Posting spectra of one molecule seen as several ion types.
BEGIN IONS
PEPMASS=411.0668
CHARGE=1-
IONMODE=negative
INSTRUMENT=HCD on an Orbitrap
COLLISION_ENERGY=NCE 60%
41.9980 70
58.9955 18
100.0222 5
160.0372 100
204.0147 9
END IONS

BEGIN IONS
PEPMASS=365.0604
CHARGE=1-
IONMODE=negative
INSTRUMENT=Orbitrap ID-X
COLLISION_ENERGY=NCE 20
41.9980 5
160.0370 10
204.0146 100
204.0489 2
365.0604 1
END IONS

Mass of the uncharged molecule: 366.0686 from 411.0668 as [M+HCOO]-, 366.0677 from 365.0604 as [M-H]-.
Which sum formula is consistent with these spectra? C14H17F3N2O2S2. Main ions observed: from the [M+HCOO]- precursor, 160.0372 C7H5F3N-; 100.0222 C4H6NS-; 58.9955 C2H3S-; 41.9980 CNO-. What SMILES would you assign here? O=C(NCC1(O)CSCCSC1)Nc1ccc(C(F)(F)F)cc1. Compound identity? 1-[(6-Hydroxy-1,4-dithiepan-6-yl)methyl]-3-[4-(trifluoromethyl)phenyl]urea.
